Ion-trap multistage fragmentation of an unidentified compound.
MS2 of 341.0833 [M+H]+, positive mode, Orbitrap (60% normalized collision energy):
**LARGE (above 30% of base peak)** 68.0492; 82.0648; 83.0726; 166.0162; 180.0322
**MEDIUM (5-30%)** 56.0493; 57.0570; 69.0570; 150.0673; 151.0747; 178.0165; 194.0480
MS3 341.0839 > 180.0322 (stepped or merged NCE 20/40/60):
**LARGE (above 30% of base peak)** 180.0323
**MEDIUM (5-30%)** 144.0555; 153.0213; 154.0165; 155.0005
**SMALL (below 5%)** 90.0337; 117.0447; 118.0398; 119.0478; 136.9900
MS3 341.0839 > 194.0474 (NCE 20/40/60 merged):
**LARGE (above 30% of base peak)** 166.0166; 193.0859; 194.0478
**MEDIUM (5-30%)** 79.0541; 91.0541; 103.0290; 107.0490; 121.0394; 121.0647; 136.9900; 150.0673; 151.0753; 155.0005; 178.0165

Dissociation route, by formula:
C14H18ClN4O2S+ -(C6H11NO2S)-> C8H7ClN3+
C14H18ClN4O2S+ -(C5H9NO2S)-> C9H9ClN3+
FORMULA: C14H17ClN4O2S
SMILES: N#Cc1cnc(N2CCCN(S(=O)(=O)C3CC3)CC2)c(Cl)c1
NAME: 5-chloro-6-[4-(cyclopropanesulfonyl)-1,4-diazepan-1-yl]pyridine-3-carbonitrile
